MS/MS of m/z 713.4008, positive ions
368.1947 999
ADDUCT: [2M+Na]+
FORMULA: C19H27N3O3
INSTRUMENT: Bruker timsTOF Pro 2
COLLISION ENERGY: 20 eV
CCS: 273.4
